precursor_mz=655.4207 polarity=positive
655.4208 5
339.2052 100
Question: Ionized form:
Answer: [2M+Na]+
Question: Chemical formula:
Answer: C19H28N2O2
Question: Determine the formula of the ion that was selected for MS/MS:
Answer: C38H56N4NaO4+
Question: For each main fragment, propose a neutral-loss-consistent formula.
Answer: 339.2052 C19H28N2NaO2+
Question: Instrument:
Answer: Bruker timsTOF Pro 2
Question: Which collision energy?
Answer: 20 eV
Question: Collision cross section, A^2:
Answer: 273.8
